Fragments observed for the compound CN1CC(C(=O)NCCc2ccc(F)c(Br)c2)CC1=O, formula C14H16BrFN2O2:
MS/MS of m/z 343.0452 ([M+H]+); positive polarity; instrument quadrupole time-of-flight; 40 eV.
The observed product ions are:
- MAJOR: 98.0603 [C5H8NO+], 122.0529 [C8H7F+], 200.9712 [C8H7BrF+]
- MODERATE: 70.0657 [C4H8N+]
- MINOR: 100.0399 [C4H6NO2+], 126.0561 [C6H8NO2+], 217.9981 [C8H10BrFN+], 219.9939, 300.0040 [C12H12BrFNO2+]
